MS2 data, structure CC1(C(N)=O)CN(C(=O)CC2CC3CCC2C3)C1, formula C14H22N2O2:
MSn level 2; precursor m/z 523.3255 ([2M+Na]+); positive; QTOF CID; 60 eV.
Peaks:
strong (>30%): 273.1575 [C14H22N2NaO2+]
weak (<5%): 140.0698 [C7H10NO2+] 141.1173
CCS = 231.8
